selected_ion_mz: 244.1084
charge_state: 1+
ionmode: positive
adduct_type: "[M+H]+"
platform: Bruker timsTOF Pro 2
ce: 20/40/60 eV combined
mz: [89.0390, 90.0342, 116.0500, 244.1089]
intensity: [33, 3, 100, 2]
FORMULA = C13H13N3O2
FRAGMENTS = 116.0500 C8H6N+; 89.0390 C7H5+
GROUPS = nitrile, benzene ring
SMILES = CC(C)c1noc(=O)n1Cc1cccc(C#N)c1
